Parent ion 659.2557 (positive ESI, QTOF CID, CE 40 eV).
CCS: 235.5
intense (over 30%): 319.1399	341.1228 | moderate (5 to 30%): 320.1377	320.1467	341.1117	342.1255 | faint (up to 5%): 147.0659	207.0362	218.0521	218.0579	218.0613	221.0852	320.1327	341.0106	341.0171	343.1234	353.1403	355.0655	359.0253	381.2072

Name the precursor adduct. [2M+Na]+. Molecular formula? C15H18N4O4. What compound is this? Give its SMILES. O1CCC(CNC(=O)c2cnc3c(c2)c(=O)[nH]c(=O)n3CC)C1.
